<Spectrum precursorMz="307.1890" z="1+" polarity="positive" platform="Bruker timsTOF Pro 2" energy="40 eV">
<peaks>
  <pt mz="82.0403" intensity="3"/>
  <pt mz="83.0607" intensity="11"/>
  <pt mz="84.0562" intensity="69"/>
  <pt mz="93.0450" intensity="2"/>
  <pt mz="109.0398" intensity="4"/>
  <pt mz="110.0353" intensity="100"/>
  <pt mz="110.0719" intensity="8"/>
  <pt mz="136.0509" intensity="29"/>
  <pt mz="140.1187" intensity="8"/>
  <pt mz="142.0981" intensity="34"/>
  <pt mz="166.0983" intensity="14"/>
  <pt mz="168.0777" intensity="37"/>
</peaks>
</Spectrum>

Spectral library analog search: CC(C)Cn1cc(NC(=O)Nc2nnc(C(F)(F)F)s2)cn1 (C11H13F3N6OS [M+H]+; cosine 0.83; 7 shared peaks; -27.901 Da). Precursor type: [M+H]+. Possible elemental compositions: C16H28F2OS (-3.8 ppm), C14H22N6O2 (+4.2 ppm), C19H22N4 (-8.9 ppm); 18 CHNOPSFCl formulas within 10 ppm. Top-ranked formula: C14H22N6O2. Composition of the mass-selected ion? C14H23N6O2+. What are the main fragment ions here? 168.0777 C7H10N3O2+, 142.0981 C6H12N3O+, 136.0509 C6H6N3O+, 110.0353 C4H4N3O+, 84.0562 C3H6N3+. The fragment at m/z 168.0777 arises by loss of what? C7H13N3. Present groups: methoxy, urea, pyrazole. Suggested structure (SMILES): c1c(NC(=O)Nc2ccnn2CC(C)C)cnn1CCOC.
